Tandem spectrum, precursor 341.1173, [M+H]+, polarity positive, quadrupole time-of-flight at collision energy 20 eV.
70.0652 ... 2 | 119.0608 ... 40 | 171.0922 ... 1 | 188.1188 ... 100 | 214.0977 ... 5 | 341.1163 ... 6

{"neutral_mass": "340.1091", "formula": "C18H17ClN4O", "fragments": "214.0977 C12H12N3O+; 188.1188 C11H14N3+; 119.0608 C7H7N2+", "name": "2-(1H-1,3-benzodiazol-2-yl)-N-(3-chlorophenyl)pyrrolidine-1-carboxamide", "smiles": "O=C(Nc1cccc(Cl)c1)N1CCCC1c1nc2ccccc2[nH]1"}
